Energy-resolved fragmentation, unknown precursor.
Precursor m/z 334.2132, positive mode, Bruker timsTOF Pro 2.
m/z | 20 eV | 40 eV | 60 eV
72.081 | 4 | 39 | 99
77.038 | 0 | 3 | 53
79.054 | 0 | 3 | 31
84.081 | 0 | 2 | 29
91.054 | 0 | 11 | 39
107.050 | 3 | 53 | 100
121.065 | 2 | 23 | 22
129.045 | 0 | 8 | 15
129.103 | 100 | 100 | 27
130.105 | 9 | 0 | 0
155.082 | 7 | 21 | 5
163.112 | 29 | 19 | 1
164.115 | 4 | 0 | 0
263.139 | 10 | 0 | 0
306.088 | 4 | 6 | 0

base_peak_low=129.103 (C6H13N2O+); base_peak_high=107.050 (C7H7O+)
What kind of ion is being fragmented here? [M+H]+. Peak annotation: 163.112 C11H15O+; 155.082 C7H11N2O2+; 129.103 C6H13N2O+; 129.045 C8H5N2+; 121.065 C8H9O+; 107.050 C7H7O+; 91.054 C7H7+; 84.081 C5H10N+. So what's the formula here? C18H27N3O3. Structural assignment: CC(C)COc1ccccc1CNC(=O)NCC(=O)N1CCCC1. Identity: 1-{[2-(2-methylpropoxy)phenyl]methyl}-3-[2-oxo-2-(pyrrolidin-1-yl)ethyl]urea.
